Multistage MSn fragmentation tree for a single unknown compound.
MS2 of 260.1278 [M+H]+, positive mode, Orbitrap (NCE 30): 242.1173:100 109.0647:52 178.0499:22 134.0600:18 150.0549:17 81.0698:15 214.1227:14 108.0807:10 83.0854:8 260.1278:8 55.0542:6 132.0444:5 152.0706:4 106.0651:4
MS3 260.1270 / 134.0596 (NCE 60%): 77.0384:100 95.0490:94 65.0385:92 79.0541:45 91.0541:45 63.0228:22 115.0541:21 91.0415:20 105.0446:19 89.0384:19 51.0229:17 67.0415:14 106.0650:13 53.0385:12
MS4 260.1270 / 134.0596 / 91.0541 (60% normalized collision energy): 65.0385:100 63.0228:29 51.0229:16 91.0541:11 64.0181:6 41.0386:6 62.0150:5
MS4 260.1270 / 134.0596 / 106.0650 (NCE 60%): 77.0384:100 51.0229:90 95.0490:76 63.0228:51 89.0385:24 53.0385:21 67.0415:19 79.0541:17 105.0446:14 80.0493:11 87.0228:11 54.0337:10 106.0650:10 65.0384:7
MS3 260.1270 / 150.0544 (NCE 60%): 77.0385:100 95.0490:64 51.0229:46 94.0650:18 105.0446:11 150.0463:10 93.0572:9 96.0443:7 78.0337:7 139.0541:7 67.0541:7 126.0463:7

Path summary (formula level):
C15H18NO3+, minus C7H10O2 gives C8H8NO+, minus CHNO gives C7H7+
C15H18NO3+, minus C7H10O2 gives C8H8NO+, minus CO gives C7H8N+
C15H18NO3+, minus C7H10O gives C8H8NO2+
formula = C15H17NO3
smiles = Cc1ccc(NC(=O)C2C3CCCC32)cc1C(=O)O
